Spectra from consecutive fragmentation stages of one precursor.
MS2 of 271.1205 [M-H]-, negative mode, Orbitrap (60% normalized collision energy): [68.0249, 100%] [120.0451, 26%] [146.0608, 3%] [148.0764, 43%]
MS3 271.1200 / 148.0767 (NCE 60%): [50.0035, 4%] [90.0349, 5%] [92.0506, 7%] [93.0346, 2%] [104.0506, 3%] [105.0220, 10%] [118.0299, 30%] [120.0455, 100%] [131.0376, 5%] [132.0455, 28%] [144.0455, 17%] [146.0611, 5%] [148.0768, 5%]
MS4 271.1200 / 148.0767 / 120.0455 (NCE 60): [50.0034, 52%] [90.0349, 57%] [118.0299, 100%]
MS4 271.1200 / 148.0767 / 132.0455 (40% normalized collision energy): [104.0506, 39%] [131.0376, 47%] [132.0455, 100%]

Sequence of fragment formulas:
C14H15N4O2-, minus C5H5N3O gives C9H10NO-, minus C2H4 gives C7H6NO-
C14H15N4O2-, minus C5H5N3O gives C9H10NO-, minus CH4 gives C8H6NO-
{"formula": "C14H16N4O2", "name": "1-(8-hydroxy-1,2,3,4-tetrahydroquinolin-1-yl)-2-(1H-1,2,4-triazol-1-yl)propan-1-one", "smiles": "CC(C(=O)N1CCCc2cccc(O)c21)n1cncn1"}
